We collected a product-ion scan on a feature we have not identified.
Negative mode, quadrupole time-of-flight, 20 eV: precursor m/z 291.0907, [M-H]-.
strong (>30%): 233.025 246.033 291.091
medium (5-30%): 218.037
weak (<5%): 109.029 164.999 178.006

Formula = C15H17ClN2O2
Smiles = CN(C)CC(NC(=O)c1ccoc1)c1ccc(Cl)cc1
Name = N-[1-(4-chlorophenyl)-2-(dimethylamino)ethyl]furan-3-carboxamide
